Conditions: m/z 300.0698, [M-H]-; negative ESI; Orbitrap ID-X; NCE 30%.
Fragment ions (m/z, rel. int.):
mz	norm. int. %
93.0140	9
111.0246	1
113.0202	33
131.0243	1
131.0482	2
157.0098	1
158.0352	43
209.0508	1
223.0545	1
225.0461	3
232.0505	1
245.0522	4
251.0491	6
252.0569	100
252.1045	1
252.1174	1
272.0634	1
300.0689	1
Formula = C14H9F2N5O
Smiles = O=C(Nc1ccc(-n2cnnn2)cc1)c1ccc(F)cc1F
